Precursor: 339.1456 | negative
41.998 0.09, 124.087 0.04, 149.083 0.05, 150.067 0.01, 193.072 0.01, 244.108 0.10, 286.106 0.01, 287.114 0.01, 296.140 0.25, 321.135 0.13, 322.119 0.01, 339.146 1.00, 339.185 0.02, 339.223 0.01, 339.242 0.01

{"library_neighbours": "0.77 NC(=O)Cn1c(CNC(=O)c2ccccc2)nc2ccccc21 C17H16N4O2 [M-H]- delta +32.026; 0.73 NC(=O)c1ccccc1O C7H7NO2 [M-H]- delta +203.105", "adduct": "[M-H]-", "candidate_formulas": "C18H28O2S2 (-0.6 ppm), C18H20N4O3 (-2.0 ppm), C17H24O7 (+2.0 ppm), C9H22FN8O3P (-2.3 ppm); 27 CHNOPSFCl formulas within 5 ppm", "formula": "C18H20N4O3", "fragments": "321.135 C18H17N4O2-, 296.140 C17H18N3O2-, 244.108 C13H14N3O2-, 149.083 C7H9N4-, 41.998 CNO-", "neutral_losses": "H2O (water) to 321.135; CHNO (isocyanic acid) to 296.140", "smiles": "C#CCCOc1ccc(C(=O)Nc2c(C(N)=O)n[nH]c2C(C)C)cc1", "instrument": "Orbitrap ID-X", "collision_energy": "NCE 20%"}
